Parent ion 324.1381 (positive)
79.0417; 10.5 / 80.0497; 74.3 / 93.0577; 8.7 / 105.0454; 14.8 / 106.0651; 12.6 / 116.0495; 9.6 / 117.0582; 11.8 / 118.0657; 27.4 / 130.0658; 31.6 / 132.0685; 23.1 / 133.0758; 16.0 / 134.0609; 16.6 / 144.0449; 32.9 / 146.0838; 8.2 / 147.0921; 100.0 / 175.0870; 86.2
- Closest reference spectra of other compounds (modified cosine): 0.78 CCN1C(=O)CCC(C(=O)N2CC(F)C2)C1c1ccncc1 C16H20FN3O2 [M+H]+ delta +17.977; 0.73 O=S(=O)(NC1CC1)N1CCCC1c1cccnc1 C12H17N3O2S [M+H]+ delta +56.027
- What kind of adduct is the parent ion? [M+H]+
- Neutral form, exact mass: 323.1304
- Which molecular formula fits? C15H21N3O3S
- Ion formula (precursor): C15H22N3O3S+
- Note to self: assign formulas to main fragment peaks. 175.0870 C10H11N2O+; 147.0921 C9H11N2+; 80.0497 C5H6N+
- Substructures: lactam; sulfonamide; pyridine
- Putative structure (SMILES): CN1C(=O)CC(CNS(=O)(=O)CC2CC2)C1c1ccncc1
- Instrument: Bruker timsTOF Pro 2
- Energy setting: 60 eV
- Collision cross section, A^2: 178.1
